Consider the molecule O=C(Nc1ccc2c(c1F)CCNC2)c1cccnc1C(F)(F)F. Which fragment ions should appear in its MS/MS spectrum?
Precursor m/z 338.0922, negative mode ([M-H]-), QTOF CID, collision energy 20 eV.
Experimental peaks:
(338.092 100%) | (318.087 27%) | (191.063 21%) | (146.023 56%)
